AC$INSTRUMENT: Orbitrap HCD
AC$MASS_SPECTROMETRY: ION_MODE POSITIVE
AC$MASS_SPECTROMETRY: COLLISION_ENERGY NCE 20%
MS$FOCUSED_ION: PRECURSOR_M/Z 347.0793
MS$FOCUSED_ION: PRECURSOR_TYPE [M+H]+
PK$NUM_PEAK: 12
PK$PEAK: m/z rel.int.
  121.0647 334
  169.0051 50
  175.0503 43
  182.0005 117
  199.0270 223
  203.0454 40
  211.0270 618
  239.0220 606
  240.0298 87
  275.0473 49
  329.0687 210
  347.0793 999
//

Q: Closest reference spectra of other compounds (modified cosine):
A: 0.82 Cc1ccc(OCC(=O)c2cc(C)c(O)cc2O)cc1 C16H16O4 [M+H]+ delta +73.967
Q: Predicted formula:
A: C17H15ClN2O4
Q: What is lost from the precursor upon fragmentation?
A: H2O (water) to 329.0687
Q: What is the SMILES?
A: Cc1ccc(OCC(=O)NN=Cc2cc3c(cc2Cl)OCO3)cc1
Q: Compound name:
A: N'-[(6-chloro-1,3-benzodioxol-5-yl)methylene]-2-(4-methylphenoxy)acetohydrazide
